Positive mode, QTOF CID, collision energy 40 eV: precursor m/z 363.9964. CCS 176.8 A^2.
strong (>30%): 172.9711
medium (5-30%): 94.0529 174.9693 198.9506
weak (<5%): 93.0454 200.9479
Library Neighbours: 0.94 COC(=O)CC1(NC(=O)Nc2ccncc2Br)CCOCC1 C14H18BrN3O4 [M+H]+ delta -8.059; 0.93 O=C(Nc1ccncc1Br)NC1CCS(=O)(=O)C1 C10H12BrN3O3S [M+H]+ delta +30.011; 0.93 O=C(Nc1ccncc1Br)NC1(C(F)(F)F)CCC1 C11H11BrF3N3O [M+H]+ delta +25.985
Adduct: [M+H]+
Formula: C11H14BrN3O4S
Smiles: COC1CS(=O)(=O)CC1NC(=O)Nc1ccncc1Br
